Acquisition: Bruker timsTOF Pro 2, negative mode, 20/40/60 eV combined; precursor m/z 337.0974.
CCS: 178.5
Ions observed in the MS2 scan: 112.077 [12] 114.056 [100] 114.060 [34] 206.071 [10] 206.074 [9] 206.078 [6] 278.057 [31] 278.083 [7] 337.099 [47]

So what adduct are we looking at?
[M-H-H2O]-
Suggest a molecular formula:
C19H17FN2O4
Structure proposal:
c1cccc(F)c1N1CCC(N(C)C(=O)c2ccc(C(=O)O)cc2)C1=O
